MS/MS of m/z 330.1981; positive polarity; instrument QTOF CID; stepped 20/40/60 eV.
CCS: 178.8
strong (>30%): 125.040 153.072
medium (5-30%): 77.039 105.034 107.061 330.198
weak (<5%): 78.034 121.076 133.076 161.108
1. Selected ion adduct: [M+H]+
2. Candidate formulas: C11H26ClF2N7 (+0.6 ppm), C19H24FN3O (+1.5 ppm), C22H23N3 (+4.9 ppm), C14H27N5O2S (+6.9 ppm); 24 CHNOPSFCl formulas within 10 ppm
3. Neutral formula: C19H24FN3O
4. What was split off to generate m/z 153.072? C10H15N3
5. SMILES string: CCOc1ccc(CNC2CCN(c3ccccn3)CC2)cc1F
